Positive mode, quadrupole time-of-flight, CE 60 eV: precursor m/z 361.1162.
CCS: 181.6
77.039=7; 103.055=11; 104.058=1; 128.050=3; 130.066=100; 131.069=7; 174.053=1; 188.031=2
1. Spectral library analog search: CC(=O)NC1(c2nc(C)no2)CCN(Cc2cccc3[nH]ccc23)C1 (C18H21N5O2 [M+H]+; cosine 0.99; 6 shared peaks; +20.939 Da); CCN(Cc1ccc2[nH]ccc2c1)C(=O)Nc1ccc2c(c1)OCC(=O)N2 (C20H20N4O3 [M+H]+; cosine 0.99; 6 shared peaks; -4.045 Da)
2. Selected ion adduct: [M+H]+
3. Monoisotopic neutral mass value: 360.1086
4. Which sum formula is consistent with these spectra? C19H15F3N2O2
5. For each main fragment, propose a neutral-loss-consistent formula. 130.066 C9H8N+
6. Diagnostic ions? 130.066 = indolylmethyl (quinolinium)
7. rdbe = 12
8. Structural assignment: O=C(Cc1c[nH]c2ccccc12)N1CCOc2ccc(C(F)(F)F)cc21
